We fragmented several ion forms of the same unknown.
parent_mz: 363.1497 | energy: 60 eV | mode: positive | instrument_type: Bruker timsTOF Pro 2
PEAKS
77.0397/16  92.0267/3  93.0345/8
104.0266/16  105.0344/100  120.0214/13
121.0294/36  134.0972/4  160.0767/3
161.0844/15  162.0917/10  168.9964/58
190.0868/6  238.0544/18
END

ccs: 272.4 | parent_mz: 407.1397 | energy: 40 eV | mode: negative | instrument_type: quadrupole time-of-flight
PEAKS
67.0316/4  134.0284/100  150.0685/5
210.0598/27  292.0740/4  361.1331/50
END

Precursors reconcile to 362.1424 from 363.1497 as [M+H]+, 362.1415 from 407.1397 as [M+HCOO]-.
1. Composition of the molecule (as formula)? C17H22N4O3S
2. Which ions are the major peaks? from the [M+H]+ precursor, 238.0544 C11H12NO3S+; 168.9964 C7H5O3S+; 162.0917 C10H12NO+; 105.0344 C7H5O+; 77.0397 C6H5+
3. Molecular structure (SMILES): C(CCn1ccnc1)NC(=O)c1cccc(S(=O)(=O)N2CCCC2)c1
